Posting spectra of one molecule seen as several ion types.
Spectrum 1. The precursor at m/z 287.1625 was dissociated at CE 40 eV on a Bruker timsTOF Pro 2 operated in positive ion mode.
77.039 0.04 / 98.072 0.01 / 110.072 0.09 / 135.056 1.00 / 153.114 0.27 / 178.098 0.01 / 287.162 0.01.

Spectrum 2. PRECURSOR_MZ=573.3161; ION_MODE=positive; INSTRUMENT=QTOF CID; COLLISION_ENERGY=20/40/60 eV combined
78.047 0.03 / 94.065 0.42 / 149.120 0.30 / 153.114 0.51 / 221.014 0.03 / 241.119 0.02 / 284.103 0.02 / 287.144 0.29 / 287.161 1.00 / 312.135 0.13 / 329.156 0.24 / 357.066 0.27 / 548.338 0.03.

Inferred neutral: 286.1552 from 287.1625 as [M+H]+, 286.1544 from 573.3161 as [2M+H]+
FORMULA	C14H18N6O
FRAGMENTS	from the [M+H]+ precursor, 153.114 C7H13N4+; 135.056 C7H7N2O+; 110.072 C5H8N3+
SMILES	CCc1nnc2n1CCN(C(=O)c1n[nH]c3c1CCC3)C2
